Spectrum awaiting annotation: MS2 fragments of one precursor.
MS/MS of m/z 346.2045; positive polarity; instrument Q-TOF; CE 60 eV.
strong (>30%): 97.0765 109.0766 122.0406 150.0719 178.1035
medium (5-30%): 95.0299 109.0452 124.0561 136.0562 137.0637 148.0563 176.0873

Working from [M+H]+: M = 346.2045 - 1.0073 = 345.1972 Da.
Accurate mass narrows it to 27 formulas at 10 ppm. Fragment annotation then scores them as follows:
C15H25F2N5O2 -1.2 ppm, 96%
C18H24FN5O +2.1 ppm, 100%
C16H29FN3O2P -2.7 ppm, 96%
C18H24FN5O explains the most fragment signal, so it is taken as the formula (+2.1 ppm, 9 rings plus double bonds).
Sub-formulas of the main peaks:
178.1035 C11H13FN+, loss of C7H12N4O
150.0719 C9H9FN+, loss of C9H16N4O
136.0562 C8H7FN+, loss of C10H18N4O
124.0561 C7H7FN+, loss of C11H18N4O
122.0406 C7H5FN+, loss of C11H20N4O
109.0766 C6H9N2+, loss of C12H16FN3O
97.0765 C5H9N2+, loss of C13H16FN3O
Structural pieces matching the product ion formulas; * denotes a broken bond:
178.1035 *C1CCCN(c2ccccc2F)C1
109.0766 *Cc1c(C)n[nH]c1C
97.0765 *c1c(C)n[nH]c1C
Output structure Cc1n[nH]c(C)c1CNC(=O)NC1CCCN(c2ccccc2F)C1, formula C18H24FN5O.
